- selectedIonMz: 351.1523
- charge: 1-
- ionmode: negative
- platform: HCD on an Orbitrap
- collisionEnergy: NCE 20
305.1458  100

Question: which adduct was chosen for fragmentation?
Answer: [M+HCOO]-
Question: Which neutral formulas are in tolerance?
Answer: C17H20F2N2O (-0.9 ppm), C20H19FN2 (+2.8 ppm), C13H27N2O2PS (+3.3 ppm), C12H18N8O2 (-3.8 ppm), C12H23FN4O2S (+5.0 ppm); 14 CHNOPSFCl formulas within 5 ppm
Question: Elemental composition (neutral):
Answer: C17H20F2N2O
Question: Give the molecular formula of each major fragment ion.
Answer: 305.1458 C17H19F2N2O-
Question: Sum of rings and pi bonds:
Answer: 8
Question: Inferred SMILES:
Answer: Fc1cc(F)c2cc(C(=O)NC3CCC(C)(C)CC3)[nH]c2c1
